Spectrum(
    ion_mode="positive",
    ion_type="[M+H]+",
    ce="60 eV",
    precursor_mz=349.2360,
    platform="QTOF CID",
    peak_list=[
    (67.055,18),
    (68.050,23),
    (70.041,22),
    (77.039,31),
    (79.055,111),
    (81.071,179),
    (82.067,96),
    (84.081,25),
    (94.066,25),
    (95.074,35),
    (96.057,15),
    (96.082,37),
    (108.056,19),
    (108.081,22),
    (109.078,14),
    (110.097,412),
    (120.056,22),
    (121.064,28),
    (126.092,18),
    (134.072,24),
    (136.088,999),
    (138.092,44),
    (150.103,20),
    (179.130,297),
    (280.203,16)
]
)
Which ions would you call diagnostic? 84.081 = tetrahydropyridinium (piperidine type)
Formula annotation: C17H28N6O2
Which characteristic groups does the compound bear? amide, tertiary amine, piperidine
Annotated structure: C(C)(=O)NC1CCCN(C(=O)CN2CCC(Cn3cncn3)CC2)C1
